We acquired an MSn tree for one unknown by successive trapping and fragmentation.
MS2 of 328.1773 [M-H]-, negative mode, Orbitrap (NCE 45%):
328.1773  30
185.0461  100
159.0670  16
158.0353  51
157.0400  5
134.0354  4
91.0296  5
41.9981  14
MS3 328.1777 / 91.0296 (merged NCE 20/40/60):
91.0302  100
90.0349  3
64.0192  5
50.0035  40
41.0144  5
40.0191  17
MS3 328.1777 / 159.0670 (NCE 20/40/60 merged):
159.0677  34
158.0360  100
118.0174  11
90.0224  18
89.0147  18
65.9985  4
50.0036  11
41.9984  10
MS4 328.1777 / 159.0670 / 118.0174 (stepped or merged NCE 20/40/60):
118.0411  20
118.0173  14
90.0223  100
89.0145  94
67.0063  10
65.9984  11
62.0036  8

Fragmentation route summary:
C17H22N5O2-, minus C12H19N3O2 gives C5H3N2-
C17H22N5O2-, minus C9H15NO2 gives C8H7N4-
Formula	C17H23N5O2
Name	4-(methoxymethyl)-4-methyl-N-[6-(1H-pyrazol-1-yl)pyridin-3-yl]piperidine-1-carboxamide
Smiles	C1CC(C)(COC)CCN1C(=O)Nc1ccc(-n2cccn2)nc1
